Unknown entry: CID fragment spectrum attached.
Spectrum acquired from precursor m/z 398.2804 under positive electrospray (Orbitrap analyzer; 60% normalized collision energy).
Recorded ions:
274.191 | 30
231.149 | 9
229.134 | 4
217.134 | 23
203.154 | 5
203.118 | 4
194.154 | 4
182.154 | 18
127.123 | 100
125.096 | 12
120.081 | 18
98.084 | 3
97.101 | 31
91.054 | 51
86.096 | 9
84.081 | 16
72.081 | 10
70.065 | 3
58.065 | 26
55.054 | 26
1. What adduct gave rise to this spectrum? [M+H]+
2. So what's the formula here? C24H35N3O2
3. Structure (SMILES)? O=C(CC1CCCCC1)N1CCCN(C2CCN(Cc3ccccc3)C2=O)CC1
